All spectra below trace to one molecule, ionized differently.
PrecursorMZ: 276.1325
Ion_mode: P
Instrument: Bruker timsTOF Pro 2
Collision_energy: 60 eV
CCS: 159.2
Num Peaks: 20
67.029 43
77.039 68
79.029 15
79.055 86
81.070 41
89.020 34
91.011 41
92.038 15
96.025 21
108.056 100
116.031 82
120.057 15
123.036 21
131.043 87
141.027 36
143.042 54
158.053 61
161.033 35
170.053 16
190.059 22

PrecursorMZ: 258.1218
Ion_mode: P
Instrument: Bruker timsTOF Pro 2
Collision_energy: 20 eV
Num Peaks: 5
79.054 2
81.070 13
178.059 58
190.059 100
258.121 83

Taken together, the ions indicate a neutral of 275.1252 from 276.1325 as [M+H]+, 275.1251 from 258.1218 as [M+H-H2O]+.
formula: C12H16F3N3O
fragments: from the [M+H-H2O]+ precursor, 190.059 C7H7F3N3+, 178.059 C6H7F3N3+, 81.070 C6H9+
smiles: Cc1cc(C(F)(F)F)nc(NCC2(CO)CCC2)n1
